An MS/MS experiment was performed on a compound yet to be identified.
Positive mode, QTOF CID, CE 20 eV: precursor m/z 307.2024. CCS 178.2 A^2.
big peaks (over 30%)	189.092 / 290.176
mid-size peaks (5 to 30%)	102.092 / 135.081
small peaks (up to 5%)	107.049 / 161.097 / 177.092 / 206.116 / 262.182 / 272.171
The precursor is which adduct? [M+H]+. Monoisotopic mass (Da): 306.1943. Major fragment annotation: 290.176 C17H24NO3+; 262.182 C16H24NO2+; 189.092 C12H13O2+; 135.081 C9H11O+; 102.092 C5H12NO+. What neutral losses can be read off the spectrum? H3N (ammonia) to 290.176, CH3NO (formamide (or NH3 + CO)) to 262.182. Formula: C17H26N2O3. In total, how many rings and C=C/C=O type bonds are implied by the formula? 6. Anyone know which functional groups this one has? amide, benzene ring. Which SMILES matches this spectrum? CCOc1ccc(CC(CNC(=O)C(C)(C)C)C(N)=O)cc1.
